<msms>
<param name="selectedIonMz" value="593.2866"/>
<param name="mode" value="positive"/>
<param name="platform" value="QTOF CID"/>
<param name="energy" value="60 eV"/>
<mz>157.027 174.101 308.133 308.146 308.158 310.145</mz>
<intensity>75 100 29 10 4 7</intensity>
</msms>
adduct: [2M+Na]+
formula: C16H19N3O2
precursor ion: C32H38N6NaO4+
fragments: 174.101 C8H13N3Na+, 157.027 C8H6NaO2+
smiles: Cc1ccc(C(=O)N2CCCC(c3ccn[nH]3)C2)c(O)c1
name: 5-methyl-2-[3-(1H-pyrazol-5-yl)piperidine-1-carbonyl]phenol
